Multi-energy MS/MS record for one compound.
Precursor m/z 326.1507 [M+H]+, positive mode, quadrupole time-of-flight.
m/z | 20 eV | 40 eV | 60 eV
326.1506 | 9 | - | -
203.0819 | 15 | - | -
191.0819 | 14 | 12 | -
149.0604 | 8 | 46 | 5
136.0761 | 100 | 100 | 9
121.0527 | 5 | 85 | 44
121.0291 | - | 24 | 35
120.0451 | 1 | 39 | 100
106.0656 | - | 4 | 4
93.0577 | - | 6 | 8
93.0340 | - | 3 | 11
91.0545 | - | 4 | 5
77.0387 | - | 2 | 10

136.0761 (C8H10NO+) dominates at low energy and 120.0451 (C7H6NO+) at high energy.
{"fragments": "203.0819 C11H11N2O2+; 191.0819 C10H11N2O2+; 136.0761 C8H10NO+; 121.0527 C7H7NO+; 120.0451 C7H6NO+; 93.0340 C6H5O+", "formula": "C18H19N3O3", "smiles": "CCOc1ccc(-c2nnc(CNc3ccccc3OC)o2)cc1"}
